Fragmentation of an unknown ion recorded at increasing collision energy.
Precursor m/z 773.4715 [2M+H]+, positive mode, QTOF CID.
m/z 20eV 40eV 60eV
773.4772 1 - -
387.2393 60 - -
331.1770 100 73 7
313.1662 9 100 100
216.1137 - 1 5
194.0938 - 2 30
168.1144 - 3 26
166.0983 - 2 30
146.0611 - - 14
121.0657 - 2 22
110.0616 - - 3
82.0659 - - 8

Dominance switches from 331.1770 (C17H23N4O3+) to 313.1662 (C17H21N4O2+) across the collision energy range.
Formula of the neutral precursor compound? C21H30N4O3. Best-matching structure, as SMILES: Cc1noc(C2CCN(C(=O)NCc3cccc(COC(C)(C)C)c3)CC2)n1.
